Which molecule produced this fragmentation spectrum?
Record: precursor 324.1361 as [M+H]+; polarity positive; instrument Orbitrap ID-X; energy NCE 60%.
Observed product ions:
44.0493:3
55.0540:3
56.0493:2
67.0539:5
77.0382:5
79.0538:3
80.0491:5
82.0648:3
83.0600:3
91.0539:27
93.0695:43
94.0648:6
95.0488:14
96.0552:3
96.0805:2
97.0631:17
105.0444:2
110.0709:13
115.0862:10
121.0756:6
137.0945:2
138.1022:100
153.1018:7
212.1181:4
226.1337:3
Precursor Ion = C15H22N3O3S+
Formula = C15H21N3O3S
Rdbe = 7
Smiles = Cc1c(NC(=O)C2CC23CCS(=O)(=O)CC3)n[nH]c1C1CC1
